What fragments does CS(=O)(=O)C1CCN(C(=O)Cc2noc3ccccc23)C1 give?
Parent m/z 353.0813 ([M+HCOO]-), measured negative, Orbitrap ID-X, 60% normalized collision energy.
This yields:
High, >30%: [44.9977]
Mid, 5-30%: [63.9619 [O2S-], 78.9853 [CH3O2S-]]
Low, <5%: [118.0293 [C7H4NO-]]
